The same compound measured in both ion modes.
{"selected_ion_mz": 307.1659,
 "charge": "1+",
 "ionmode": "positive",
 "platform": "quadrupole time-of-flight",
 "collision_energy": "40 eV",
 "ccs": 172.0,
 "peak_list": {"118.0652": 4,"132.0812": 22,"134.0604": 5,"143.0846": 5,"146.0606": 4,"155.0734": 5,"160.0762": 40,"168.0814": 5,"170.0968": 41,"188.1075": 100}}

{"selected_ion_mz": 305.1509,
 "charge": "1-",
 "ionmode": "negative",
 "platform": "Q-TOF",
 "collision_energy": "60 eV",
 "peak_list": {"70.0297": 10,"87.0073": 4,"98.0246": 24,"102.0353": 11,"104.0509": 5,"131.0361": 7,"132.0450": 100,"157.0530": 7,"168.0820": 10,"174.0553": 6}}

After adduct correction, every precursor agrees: 306.1586 from 307.1659 as [M+H]+, 306.1582 from 305.1509 as [M-H]-.
Q: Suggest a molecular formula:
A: C16H22N2O4
Q: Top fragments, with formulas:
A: from the [M+H]+ precursor, 188.1075 C12H14NO+; 170.0968 C12H12N+; 160.0762 C10H10NO+; 155.0734 C11H9N+; 132.0812 C9H10N+
Q: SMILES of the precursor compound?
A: CC(O)(CNC(=O)c1ccccc1N1CCCCC1)C(=O)O
